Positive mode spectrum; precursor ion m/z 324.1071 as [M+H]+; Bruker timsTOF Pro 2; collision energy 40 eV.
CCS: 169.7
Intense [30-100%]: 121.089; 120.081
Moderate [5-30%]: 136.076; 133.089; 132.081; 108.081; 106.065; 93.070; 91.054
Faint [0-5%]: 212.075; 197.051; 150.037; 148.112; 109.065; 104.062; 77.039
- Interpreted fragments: 150.037 C8H8NS+, 121.089 C8H11N+, 120.081 C8H10N+, 108.081 C7H10N+, 106.065 C7H8N+, 104.062 C8H8+, 93.070 C7H9+, 91.054 C7H7+
- Peak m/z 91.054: C7H7+
- What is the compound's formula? C16H18FNO3S
- Resolved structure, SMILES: c1cc(OCCS(=O)(=O)N(C)c2ccc(C)cc2)ccc1F
- State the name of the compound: 2-(4-fluorophenoxy)-N-methyl-N-(4-methylphenyl)ethane-1-sulfonamide
